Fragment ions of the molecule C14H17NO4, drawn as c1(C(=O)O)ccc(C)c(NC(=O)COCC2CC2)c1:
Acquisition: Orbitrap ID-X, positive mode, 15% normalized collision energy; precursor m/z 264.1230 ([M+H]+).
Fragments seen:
55.054; 570 C4H7+ | 148.076; 32 C9H10NO+ | 192.066; 999 C10H10NO3+ | 210.077; 474 C10H12NO4+ | 222.076; 31 C11H12NO4+ | 225.054; 64 | 264.121; 59
